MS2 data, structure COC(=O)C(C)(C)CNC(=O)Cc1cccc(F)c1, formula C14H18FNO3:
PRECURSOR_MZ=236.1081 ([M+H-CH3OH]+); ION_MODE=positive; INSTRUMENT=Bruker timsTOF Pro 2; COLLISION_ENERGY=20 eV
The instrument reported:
(72.0809; 44)|(109.0428; 12)|(208.1147; 100)
